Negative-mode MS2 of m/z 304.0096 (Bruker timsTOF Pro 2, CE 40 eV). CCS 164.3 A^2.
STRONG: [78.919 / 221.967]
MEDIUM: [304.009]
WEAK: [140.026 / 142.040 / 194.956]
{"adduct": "[M-H]-", "formula": "C13H12BrN3O", "smiles": "CC1CC1C(=O)Nc1ccc2cc(Br)cnc2n1"}
